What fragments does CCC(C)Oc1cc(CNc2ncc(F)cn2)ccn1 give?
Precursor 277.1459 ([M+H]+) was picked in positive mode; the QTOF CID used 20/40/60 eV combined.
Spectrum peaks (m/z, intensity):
Mz 221.084 abundance 100 id C10H10FN4O+; Mz 80.050 abundance 20 id C5H6N+; Mz 108.045 abundance 10 id C6H6NO+; Mz 114.047 abundance 9 id C4H5FN3+; Mz 176.062 abundance 5; Mz 126.046 abundance 4 id C5H5FN3+; Mz 109.052 abundance 3; Mz 96.045 abundance 3 id C5H6NO+;
Mz 91.042 abundance 2; Mz 78.034 abundance 2 id C5H4N+
